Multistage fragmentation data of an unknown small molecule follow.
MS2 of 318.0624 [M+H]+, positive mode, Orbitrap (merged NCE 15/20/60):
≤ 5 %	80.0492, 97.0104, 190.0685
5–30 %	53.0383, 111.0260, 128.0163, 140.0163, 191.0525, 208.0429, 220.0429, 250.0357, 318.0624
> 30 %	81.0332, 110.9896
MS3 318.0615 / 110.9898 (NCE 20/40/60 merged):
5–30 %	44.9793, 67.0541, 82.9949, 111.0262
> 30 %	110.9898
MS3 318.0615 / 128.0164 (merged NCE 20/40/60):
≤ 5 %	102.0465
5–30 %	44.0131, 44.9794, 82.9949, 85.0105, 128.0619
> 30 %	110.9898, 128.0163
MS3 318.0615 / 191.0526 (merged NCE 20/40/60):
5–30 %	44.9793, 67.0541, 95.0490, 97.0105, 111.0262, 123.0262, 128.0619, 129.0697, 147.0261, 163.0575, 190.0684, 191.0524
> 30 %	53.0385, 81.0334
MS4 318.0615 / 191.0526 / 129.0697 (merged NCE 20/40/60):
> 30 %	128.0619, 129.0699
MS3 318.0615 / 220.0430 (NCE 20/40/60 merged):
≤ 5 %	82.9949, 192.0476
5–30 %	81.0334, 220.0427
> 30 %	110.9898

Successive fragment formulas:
C16H16NO2S2+, minus C11H13NOS gives C5H3OS+
C16H16NO2S2+, minus C11H10OS gives C5H6NOS+
C16H16NO2S2+, minus C5H5NOS gives C11H11OS+, minus CH2OS gives C10H9+
C16H16NO2S2+, minus C5H6S gives C11H10NO2S+
{"formula": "C16H15NO2S2", "smiles": "O=C(c1cccs1)N(CCc1cccs1)Cc1ccoc1"}
